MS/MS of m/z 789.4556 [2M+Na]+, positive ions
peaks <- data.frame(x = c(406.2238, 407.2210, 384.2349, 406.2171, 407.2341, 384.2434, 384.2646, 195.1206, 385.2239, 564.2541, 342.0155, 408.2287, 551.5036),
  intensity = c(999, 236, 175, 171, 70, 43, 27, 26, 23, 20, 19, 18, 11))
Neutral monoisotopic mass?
383.2321
Suggest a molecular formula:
C21H29N5O2
Instrument:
Bruker timsTOF Pro 2
Which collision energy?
40 eV
Collision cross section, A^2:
263.8
